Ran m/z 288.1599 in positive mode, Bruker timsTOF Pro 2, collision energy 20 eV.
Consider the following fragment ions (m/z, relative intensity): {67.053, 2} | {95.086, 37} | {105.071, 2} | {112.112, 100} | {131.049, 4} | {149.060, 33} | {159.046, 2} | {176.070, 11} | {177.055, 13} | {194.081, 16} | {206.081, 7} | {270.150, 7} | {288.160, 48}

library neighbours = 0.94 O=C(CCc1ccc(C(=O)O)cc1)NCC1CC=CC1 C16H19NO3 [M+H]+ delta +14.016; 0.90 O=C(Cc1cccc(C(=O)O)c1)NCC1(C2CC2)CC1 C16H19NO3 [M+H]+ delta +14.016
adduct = [M+H]+
neutral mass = 287.1521
formula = C17H21NO3
smiles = O=C(CCc1ccc(C(=O)O)cc1)NCC1CC=CCC1
